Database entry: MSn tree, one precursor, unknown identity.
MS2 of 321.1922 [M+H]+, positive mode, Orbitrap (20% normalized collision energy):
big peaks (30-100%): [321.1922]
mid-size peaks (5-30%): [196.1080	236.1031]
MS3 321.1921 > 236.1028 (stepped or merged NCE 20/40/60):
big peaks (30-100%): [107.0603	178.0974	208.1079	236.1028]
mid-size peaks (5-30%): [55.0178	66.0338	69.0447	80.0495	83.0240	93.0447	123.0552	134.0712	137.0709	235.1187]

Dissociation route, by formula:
C16H25N4O3+ -(C5H11N)-> C11H14N3O3+
1. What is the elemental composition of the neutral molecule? C16H24N4O3
2. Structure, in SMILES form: Cc1cc(=O)n(CC(=O)NC2CCCC2)c(N2CCOCC2)n1
